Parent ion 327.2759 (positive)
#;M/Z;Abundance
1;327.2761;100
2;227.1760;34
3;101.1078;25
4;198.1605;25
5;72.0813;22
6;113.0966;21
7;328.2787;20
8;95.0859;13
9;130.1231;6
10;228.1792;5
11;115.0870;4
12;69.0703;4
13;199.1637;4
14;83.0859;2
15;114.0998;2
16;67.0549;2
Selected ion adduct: [M+H]+
Formula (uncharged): C17H34N4O2
Which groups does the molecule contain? tertiary amine, urea, piperazine
Structure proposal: CC(NC(=O)NCC(C)(C)N1CCN(C)CC1)C1CCOCC1
Instrument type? Bruker timsTOF Pro 2
Energy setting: stepped 20/40/60 eV
CCS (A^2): 184.7
